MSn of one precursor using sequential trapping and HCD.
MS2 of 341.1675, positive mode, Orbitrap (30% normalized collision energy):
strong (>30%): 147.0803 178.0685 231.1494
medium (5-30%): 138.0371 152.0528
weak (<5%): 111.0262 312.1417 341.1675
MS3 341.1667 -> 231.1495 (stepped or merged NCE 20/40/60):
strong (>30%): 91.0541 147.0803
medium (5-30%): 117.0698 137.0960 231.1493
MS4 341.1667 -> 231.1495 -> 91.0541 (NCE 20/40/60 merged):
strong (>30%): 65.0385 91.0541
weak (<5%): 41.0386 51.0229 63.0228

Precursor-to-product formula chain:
C20H25N2OS+ -(C6H6S)-> C14H19N2O+ -(C7H12N2O)-> C7H7+
Precursor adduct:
[M+H]+
Molecular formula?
C20H24N2OS
Resolved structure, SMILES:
CCCc1ccc(C(=O)N2CC(N3CCc4sccc4C3)C2)cc1
